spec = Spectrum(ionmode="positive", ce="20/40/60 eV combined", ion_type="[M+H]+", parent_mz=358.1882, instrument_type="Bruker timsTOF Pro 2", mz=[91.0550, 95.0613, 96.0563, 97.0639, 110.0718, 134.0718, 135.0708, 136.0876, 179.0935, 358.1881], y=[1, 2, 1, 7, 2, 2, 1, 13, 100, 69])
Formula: C18H23N5O3
Canonical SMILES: Cc1nc2n(n1)CC(NC(=O)N1CCOC(c3cccc(O)c3)C1)CC2
